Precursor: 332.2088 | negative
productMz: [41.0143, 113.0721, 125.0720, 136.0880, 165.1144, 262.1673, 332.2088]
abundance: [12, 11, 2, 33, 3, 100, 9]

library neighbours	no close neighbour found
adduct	[M-H]-
formula	C17H27N5O2
groups	amide, pyrrolidine
smiles	CCCC(=O)N1CCCC1C(=O)NCc1nnc2n1CCCCC2
instrument	Orbitrap ID-X, MSn scans merged into one pseudo-MS2
collision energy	NCE 20/30/40/60 merged
